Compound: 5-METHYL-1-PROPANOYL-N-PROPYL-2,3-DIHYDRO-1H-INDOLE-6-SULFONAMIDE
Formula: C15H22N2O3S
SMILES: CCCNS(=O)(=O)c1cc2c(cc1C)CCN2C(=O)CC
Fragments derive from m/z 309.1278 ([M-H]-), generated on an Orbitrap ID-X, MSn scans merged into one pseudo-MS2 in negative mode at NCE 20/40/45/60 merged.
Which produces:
M/Z;rel. int.;ion
309.129;924;C15H21N2O3S-
203.119;1000;
202.111;553;
201.103;91;
173.072;489;
146.049;77;
145.077;61;
130.066;115;C9H8N-
119.062;44;
72.045;76;C3H6NO-
41.998;89;CNO-
